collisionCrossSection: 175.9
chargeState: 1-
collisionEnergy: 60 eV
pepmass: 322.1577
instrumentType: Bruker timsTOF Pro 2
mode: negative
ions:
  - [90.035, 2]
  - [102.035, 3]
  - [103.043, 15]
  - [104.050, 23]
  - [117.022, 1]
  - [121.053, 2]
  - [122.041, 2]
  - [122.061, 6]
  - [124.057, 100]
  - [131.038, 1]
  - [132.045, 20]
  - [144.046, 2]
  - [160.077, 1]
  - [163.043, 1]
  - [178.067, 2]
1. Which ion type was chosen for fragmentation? [M-H]-
2. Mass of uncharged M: 323.1645
3. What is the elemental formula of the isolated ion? C16H21FN3O3-
4. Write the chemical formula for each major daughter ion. 132.045 C8H6NO-, 124.057 C7H7FN-, 122.061 C7H8NO-, 104.050 C7H6N-, 103.043 C7H5N-
5. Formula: C16H22FN3O3
6. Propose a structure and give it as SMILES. Cc1ccc(NC(=O)C(C)N2CCCC(O)(C(N)=O)C2)c(F)c1
